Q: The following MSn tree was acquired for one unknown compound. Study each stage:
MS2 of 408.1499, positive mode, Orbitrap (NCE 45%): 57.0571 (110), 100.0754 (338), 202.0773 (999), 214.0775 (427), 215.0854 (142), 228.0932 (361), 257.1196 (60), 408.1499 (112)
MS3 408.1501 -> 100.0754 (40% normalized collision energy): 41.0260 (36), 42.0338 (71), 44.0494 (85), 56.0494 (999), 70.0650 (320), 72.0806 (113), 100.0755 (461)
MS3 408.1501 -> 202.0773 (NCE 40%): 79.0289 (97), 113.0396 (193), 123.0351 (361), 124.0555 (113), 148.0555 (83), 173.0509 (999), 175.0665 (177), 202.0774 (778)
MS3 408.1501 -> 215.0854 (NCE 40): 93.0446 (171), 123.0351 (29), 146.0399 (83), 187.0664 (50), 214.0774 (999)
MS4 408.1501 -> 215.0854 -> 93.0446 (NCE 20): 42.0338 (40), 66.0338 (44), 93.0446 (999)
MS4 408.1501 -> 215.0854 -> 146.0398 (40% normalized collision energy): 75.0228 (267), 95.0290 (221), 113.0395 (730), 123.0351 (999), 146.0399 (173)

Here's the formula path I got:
C18H23FN5O3S+ -(C7H14N2O3S)-> C11H9FN3+
ADDUCT: [M+H]+
FORMULA: C18H22FN5O3S
SMILES: CN(C1CN(c2ccc(-c3ccc(F)cc3)nn2)C1)S(=O)(=O)N1CCOCC1
